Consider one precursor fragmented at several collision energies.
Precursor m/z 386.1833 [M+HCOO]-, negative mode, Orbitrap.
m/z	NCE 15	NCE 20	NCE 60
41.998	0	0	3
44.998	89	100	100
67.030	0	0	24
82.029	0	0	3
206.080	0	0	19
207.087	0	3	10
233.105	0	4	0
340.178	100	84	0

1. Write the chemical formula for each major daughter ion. 340.178 C18H22N5O2-; 206.080 C9H10N4O2-; 67.030 C3H3N2-
2. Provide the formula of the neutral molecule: C18H23N5O2
3. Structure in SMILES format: Cc1ccc(N2CCN(CC(=O)NCCCn3ccnc3)C2=O)cc1
